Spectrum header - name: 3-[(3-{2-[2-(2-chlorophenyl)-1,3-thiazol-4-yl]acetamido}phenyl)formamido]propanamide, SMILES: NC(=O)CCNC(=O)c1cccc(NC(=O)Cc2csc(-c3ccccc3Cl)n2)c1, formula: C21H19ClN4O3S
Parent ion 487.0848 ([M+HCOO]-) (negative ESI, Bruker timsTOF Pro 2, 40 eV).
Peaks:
96.976 5
135.057 40 C7H7N2O-
147.056 6 C8H7N2O-
161.036 94 C8H5N2O2-
188.083 4 C10H10N3O-
206.093 49 C10H12N3O2-
214.062 6 C11H8N3O2-
232.073 100 C11H10N3O3-
233.979 96 C11H5ClNOS-
370.040 3
441.079 33 C21H18ClN4O3S-
